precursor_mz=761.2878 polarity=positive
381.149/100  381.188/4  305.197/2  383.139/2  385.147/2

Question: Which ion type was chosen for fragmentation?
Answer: [2M+H]+
Question: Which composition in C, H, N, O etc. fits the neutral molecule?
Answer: C18H24N2O5S
Question: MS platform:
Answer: Bruker timsTOF Pro 2
Question: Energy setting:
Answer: 20 eV
Question: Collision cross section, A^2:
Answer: 265.2
